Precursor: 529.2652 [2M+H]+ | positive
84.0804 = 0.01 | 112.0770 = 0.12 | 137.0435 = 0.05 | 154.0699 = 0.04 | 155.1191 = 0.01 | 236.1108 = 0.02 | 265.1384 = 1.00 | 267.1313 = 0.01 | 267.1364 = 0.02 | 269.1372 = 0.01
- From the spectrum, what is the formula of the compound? C14H20N2OS
- Fragmentation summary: 265.1384 C14H21N2OS+, 154.0699 C8H12NS+, 137.0435 C8H9S+, 112.0770 C6H10NO+
- Putative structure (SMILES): O=C(NCCSc1ccccc1)C1CCCNC1
- Which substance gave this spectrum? (3R)-N-[2-(phenylsulfanyl)ethyl]piperidine-3-carboxamide
- Instrument: Bruker timsTOF Pro 2
- Energy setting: 40 eV
- Collision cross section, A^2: 235.0
